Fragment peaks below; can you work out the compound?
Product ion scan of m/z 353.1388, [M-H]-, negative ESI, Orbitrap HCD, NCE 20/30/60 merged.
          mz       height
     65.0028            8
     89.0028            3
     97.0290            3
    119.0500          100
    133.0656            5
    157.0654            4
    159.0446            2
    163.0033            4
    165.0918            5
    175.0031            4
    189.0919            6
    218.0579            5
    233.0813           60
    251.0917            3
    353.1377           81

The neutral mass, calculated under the [M-H]- assumption, is 353.1388 + 1.0073 = 354.1461 Da.
There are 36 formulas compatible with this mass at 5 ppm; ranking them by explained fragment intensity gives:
C19H24F2O2S -1.2 ppm, 100%
C21H22O5 -1.8 ppm, 100%
C16H23ClN4O3 +0.6 ppm, 98%
Equal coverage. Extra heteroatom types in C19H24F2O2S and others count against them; C21H22O5 stands (-1.8 ppm, RDBE 11).
Going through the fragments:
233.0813 C13H13O4-, loss of C8H8O
218.0579 C12H10O4-, loss of C9H11O
189.0919 C12H13O2-, loss of C9H8O3
165.0918 C10H13O2-, loss of C11H8O3
163.0033 C8H3O4-, loss of C13H18O
133.0656 C9H9O-, loss of C12H12O4
119.0500 C8H7O-, loss of C13H14O4
Identify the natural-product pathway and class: Shikimates and Phenylpropanoids / Flavonoids / Flavanones
Thus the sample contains Isoxanthohumol(Sophora) (C21H22O5), drawn as COc1cc(O)c(CC=C(C)C)c2c1C(=O)CC(c1ccc(O)cc1)O2.
